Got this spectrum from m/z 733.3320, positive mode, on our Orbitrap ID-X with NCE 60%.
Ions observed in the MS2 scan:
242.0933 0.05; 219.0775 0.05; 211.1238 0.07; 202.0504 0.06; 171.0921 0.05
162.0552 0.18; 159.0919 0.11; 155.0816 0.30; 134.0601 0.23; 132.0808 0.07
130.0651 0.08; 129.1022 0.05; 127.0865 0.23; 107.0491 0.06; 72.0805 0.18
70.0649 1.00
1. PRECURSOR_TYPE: [M+H]+
2. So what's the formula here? C36H44N8O9
3. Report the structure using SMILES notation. CC(C)C1NC(=O)CNC(=O)C2CCCN2C(=O)C(Cc2c[nH]c3ccccc23)NC(=O)CNC(=O)C(C(O)c2ccc(O)cc2)NC(=O)CNC1=O
